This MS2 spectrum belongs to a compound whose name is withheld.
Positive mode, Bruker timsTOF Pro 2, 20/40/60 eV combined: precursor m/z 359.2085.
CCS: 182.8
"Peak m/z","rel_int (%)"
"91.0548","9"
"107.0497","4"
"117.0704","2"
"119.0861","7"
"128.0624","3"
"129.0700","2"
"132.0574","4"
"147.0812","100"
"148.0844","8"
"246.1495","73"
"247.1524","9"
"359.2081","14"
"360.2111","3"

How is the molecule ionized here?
[M+H]+
Neutral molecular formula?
C19H26N4O3
Structure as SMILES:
c1cc2c(cc1CCN1CC(OC)CC1c1n[nH]c(=O)n1CC)CCO2
